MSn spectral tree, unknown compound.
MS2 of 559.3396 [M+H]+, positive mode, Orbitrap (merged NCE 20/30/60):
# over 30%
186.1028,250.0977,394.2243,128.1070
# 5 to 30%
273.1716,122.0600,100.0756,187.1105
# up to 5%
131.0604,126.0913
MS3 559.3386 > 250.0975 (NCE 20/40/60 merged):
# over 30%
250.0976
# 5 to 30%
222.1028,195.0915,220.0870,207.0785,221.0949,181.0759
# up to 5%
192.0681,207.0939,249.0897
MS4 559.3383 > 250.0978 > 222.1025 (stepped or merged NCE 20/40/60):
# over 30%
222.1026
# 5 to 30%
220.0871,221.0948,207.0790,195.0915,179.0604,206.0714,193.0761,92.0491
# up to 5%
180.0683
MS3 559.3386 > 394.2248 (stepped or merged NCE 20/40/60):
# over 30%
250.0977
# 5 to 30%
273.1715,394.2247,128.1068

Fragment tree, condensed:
C32H43N6O3+ -(C17H31N3O2)-> C15H12N3O+ -(CO)-> C14H12N3+
C32H43N6O3+ -(C10H15NO)-> C22H28N5O2+
formula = C32H42N6O3
smiles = c1cc(C)nc(Cn2c(NCCCN3CCOCC3)nc3ccc(CNc4cc(C)ccc4CCCO)cc32)c1O
